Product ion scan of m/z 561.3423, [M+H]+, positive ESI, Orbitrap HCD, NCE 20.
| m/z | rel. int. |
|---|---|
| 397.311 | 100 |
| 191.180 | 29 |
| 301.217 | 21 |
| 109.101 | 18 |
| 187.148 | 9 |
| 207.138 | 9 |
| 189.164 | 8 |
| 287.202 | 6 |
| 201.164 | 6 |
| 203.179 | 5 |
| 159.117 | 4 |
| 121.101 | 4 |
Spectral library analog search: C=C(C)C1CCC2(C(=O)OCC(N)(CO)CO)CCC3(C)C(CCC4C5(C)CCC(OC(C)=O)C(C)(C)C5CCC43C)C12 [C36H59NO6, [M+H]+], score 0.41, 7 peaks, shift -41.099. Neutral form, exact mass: 560.3349. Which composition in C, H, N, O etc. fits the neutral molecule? C32H48O8. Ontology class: Lipids and lipid-like molecules > Prenol lipids > Triterpenoids. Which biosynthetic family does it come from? Terpenoids > Triterpenoids. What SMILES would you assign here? CC(=O)OC1CC2C3(C)CCC(OC(=O)CC(=O)O)C(C)(C)C3CCC2(C)C2(C)CCC(C3(C)CCC(=O)O3)C12.
